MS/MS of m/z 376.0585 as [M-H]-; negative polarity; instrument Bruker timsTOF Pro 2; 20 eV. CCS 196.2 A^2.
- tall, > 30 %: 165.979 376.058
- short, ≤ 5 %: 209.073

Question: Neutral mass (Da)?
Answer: 377.0657
Question: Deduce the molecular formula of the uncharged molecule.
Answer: C20H15N3OS2
Question: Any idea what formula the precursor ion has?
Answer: C20H14N3OS2-
Question: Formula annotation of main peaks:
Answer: 165.979 C7H4NS2-
Question: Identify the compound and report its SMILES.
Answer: Cc1ccc(-c2cccnc2)cc1NC(=O)c1cnc(-c2ccsc2)s1
